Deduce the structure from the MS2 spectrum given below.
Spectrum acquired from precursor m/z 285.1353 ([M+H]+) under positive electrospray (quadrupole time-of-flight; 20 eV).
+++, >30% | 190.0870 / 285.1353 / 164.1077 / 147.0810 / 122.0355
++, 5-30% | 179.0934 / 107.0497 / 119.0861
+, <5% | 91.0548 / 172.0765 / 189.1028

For [M+H]+ the neutral molecule weighs 285.1353 - 1.0073 = 284.1280.
25 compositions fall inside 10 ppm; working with C15H16N4O2 (+2.5 ppm; RDBE 10).
Interpreting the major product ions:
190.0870 C11H12NO2+, loss of C4H5N3
179.0934 C8H11N4O+, loss of C7H6O
164.1077 C10H14NO+, loss of C5H3N3O
147.0810 C10H11O+, loss of C5H6N4O
122.0355 C5H4N3O+, loss of C10H13NO
Fragment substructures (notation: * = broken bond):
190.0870 *C(=O)N1Cc2ccccc2OCC1C
164.1077 *N1Cc2ccccc2OCC1C
147.0810 *Cc1ccccc1OCC(*)C
122.0355 *C(=O)Nc1cccnn1
We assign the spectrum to 3-methyl-N-(pyridazin-3-yl)-2,3,4,5-tetrahydro-1,4-benzoxazepine-4-carboxamide, formula C15H16N4O2, SMILES CC1COc2ccccc2CN1C(=O)Nc1cccnn1.
